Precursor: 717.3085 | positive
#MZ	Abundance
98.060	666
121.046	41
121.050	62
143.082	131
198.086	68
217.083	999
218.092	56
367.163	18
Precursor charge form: [2M+H]+. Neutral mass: 358.1493. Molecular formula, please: C20H20F2N2O2. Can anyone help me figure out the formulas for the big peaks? 217.083 C14H11F2+, 143.082 C6H11N2O2+, 98.060 C5H8NO+. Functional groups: amide; lactam; benzene ring; aryl fluoride. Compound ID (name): N-[1,2-bis(3-fluorophenyl)ethyl]-1-methyl-5-oxopyrrolidine-2-carboxamide. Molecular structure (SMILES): CN1C(=O)CCC1C(=O)NC(Cc1cccc(F)c1)c1cccc(F)c1. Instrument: Bruker timsTOF Pro 2. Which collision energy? 60 eV. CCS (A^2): 266.3.
